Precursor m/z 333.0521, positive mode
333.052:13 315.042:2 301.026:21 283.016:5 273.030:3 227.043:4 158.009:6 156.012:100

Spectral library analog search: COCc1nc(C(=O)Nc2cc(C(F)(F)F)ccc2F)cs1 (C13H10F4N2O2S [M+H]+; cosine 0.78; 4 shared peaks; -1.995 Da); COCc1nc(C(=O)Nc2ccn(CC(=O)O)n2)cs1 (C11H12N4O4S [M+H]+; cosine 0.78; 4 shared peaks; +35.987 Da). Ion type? [M+H]+. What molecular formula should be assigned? C13H11F3N2O3S. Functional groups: amide; phenol; methoxy; benzene ring; thiazole; trifluoromethyl. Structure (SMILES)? COCc1nc(C(=O)Nc2cc(C(F)(F)F)ccc2O)cs1. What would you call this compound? N-[2-hydroxy-5-(trifluoromethyl)phenyl]-2-(methoxymethyl)-1,3-thiazole-4-carboxamide. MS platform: Bruker timsTOF Pro 2. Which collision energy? 20 eV. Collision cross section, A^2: 174.3.
